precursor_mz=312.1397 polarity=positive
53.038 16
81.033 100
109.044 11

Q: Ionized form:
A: [M+H]+
Q: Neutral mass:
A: 311.1322
Q: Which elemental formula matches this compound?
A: C19H18FNO2
Q: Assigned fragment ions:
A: 109.044 C7H6F+; 81.033 C5H5O+; 53.038 C4H5+
Q: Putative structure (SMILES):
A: Fc1ccccc1COc1cccc(CNCc2ccco2)c1
Q: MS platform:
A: Orbitrap ID-X
Q: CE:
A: NCE 60
